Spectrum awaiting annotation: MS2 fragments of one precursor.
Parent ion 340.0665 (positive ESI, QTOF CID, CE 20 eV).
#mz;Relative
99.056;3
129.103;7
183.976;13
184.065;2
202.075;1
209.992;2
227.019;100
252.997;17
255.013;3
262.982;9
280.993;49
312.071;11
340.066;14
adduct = [M+H]+
neutral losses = CO (carbon monoxide) to 312.071
formula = C14H18BrN3O2
smiles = N1CCN(C(=O)NC(C)C)C(c2ccccc2Br)C1=O
